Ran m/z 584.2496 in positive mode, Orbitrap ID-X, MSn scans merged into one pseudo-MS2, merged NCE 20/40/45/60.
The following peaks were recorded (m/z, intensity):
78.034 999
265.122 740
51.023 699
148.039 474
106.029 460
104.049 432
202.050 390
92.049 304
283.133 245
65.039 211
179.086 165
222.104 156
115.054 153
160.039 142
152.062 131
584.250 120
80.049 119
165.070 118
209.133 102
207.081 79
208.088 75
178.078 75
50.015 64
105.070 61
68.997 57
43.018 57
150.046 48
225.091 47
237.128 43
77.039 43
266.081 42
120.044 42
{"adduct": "[M+H]+", "neutral_mass": "583.2417", "formula": "C31H37NO10", "precursor_ion": "C31H38NO10+", "rdbe": "14", "class": "Hydroxysteroids", "name": "Pyripyropene A", "smiles": "CC(=O)OCC1(C)C(OC(C)=O)CCC2(C)C1CC(OC(C)=O)C1(C)Oc3cc(-c4cccnc4)oc(=O)c3C(O)C21"}
